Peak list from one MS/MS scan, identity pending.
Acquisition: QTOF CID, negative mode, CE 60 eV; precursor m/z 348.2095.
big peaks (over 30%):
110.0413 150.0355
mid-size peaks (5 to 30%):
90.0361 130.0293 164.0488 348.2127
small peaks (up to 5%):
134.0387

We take [M-H]-, so the intact neutral weighs 348.2095 + 1.0073 = 349.2168 Da.
Searched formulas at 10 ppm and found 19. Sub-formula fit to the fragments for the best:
C19H28FN3O2 +0.6 ppm, 97%
C12H28FN9S -1.3 ppm, 72%
C19H31N3OS -5.7 ppm, 69%
C14H31N5O3S +5.8 ppm, 68%
C14H26F3N7 -9.7 ppm, 70%
Formula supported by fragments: C19H28FN3O2, +0.6 ppm, RDBE 7.
Proposed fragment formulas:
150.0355 C8H5FNO-, loss of C11H22N2O
130.0293 C8H4NO-, loss of C11H23FN2O
110.0413 C6H5FN-, loss of C13H22N2O2
Product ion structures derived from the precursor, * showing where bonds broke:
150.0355 *CC(=O)Nc1cccc(F)c1
130.0293 *CC(=O)Nc1cccc(*)c1
110.0413 *Nc1cccc(F)c1
Output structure O=C(CCN1CCC(CN2CCOCC2)CC1)Nc1cccc(F)c1, formula C19H28FN3O2.
